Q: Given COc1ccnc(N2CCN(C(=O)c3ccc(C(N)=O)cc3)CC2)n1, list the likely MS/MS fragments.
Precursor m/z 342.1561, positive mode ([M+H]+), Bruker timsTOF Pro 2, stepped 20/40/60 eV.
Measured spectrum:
+++ (> 30 %): m/z 342.1572,148.0403,103.0185
++ (5–30 %): m/z 120.0453,75.0236
+ (≤ 5 %): m/z 193.1092,92.0501,191.0827
Ion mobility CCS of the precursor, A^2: 179.5
